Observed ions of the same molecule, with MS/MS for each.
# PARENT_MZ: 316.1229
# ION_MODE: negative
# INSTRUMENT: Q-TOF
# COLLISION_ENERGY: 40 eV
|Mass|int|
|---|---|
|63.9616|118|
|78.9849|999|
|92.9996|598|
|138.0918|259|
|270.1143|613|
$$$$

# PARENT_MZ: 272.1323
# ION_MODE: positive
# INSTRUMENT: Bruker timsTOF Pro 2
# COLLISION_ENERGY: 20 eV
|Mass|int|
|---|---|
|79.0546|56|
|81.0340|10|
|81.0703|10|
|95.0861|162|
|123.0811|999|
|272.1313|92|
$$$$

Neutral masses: 271.1247 from 316.1229 as [M+HCOO]-; 271.1250 from 272.1323 as [M+H]+.
formula: C13H21NO3S
fragments: from the [M+H]+ precursor, 123.0811 C8H11O+; 95.0861 C7H11+; 79.0546 C6H7+
smiles: O=C(NC1CCCS(=O)(=O)C1)C1C2CCCCC21
